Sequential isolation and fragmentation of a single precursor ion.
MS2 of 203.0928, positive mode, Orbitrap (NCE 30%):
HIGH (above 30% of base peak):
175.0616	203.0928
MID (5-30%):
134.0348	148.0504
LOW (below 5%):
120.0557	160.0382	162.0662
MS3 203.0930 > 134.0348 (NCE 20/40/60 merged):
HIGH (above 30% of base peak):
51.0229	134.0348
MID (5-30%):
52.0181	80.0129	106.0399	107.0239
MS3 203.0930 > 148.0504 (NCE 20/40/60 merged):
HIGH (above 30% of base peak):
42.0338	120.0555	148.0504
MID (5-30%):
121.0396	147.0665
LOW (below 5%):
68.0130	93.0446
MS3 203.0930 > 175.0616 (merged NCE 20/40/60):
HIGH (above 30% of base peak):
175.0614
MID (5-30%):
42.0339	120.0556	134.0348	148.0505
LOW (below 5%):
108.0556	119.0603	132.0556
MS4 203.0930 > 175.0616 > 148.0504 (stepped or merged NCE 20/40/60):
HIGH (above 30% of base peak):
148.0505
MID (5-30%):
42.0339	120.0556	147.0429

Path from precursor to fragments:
C10H11N4O+ -(C3H5N)-> C7H6N3O+
C10H11N4O+ -(C2H4)-> C8H7N4O+ -(CHN)-> C7H6N3O+
1. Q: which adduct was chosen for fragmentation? [M+H-H2O]+
2. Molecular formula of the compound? C10H12N4O2
3. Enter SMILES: CCn1cc(C(=O)O)c(-c2cnn(C)c2)n1
4. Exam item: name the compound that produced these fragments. 1-ethyl-3-(1-methyl-1H-pyrazol-4-yl)-1H-pyrazole-4-carboxylic acid
